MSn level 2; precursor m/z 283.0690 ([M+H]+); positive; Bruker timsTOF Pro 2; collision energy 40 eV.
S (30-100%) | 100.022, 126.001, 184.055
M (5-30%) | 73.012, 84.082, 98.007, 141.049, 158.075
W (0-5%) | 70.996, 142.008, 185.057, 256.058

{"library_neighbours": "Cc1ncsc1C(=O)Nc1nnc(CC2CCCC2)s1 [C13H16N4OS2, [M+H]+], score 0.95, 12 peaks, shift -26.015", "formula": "C11H14N4OS2", "fragments": "184.055 C7H10N3OS+, 158.075 C6H12N3S+, 142.008 C4H4N3OS+, 141.049 C6H9N2S+, 126.001 C5H4NOS+, 100.022 C4H6NS+, 98.007 C4H4NS+", "groups": "amide; thiazole", "smiles": "Cc1ncsc1C(=O)Nc1nnc(CC(C)C)s1", "name": "4-methyl-N-[5-(2-methylpropyl)-1,3,4-thiadiazol-2-yl]-1,3-thiazole-5-carboxamide"}
